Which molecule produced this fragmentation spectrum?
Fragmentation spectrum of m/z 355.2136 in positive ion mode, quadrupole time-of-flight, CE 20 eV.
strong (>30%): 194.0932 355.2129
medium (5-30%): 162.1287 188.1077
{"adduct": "[M+H]+", "formula": "C20H26N4O2", "smiles": "c1c(C)cc2c(c1C)CN(C(=O)Nc1ccnn1CC1CCOC1)CC2"}
